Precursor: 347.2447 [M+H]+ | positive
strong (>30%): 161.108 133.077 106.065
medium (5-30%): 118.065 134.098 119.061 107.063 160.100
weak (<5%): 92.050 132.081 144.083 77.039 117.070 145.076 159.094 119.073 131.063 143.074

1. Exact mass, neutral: 346.2369
2. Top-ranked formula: C19H30N4O2
3. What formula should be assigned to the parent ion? C19H31N4O2+
4. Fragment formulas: 161.108 C10H13N2+; 160.100 C10H12N2+; 134.098 C9H12N+; 133.077 C8H9N2+; 119.061 C7H7N2+; 118.065 C8H8N+; 106.065 C7H8N+; 92.050 C6H6N+
5. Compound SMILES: CN(C)C(=O)CC1(O)CCCN(Cc2ccc(N3CCCC3)nc2)C1
6. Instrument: Bruker timsTOF Pro 2
7. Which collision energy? 60 eV
8. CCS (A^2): 190.3
